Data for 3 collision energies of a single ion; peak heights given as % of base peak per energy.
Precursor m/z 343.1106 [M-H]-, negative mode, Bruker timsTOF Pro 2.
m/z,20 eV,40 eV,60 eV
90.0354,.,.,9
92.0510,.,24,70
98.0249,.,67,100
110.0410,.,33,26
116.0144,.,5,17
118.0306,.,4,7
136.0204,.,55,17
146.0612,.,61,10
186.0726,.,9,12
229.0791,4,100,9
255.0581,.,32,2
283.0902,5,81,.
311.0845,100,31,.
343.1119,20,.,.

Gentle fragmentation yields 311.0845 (C17H12FN2O3-) as the main ion, while stronger fragmentation makes 98.0249 (C4H4NO2-) the main ion.
1. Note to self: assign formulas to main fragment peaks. 311.0845 C17H12FN2O3-; 283.0902 C16H12FN2O2-; 255.0581 C14H8FN2O2-; 229.0791 C13H10FN2O-; 186.0726 C12H9FN-; 146.0612 C9H8NO-; 136.0204 C7H3FNO-; 116.0144 C7H2NO-
2. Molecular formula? C18H17FN2O4
3. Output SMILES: COC(=O)CCC(=O)Nc1cccc(C(=O)Nc2cccc(F)c2)c1
